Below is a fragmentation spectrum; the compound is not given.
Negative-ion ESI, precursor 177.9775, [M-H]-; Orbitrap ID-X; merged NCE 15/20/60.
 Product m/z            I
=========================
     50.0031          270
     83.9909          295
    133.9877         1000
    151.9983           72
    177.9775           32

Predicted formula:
C5H3F2NO2S
Structure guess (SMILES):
c1cnc(C(F)(F)C(=O)O)s1
What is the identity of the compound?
2,2-difluoro-2-(1,3-thiazol-2-yl)acetic acid
